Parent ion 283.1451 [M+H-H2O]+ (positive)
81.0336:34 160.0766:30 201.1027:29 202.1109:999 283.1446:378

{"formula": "C17H20N2O3", "fragments": "202.1109 C12H14N2O+; 160.0766 C10H10NO+; 81.0336 C5H5O+", "smiles": "O=C(Cc1ccccc1O)N1CCN(Cc2ccco2)CC1", "instrument": "Bruker timsTOF Pro 2", "collision_energy": "20 eV", "ccs": "168.1"}
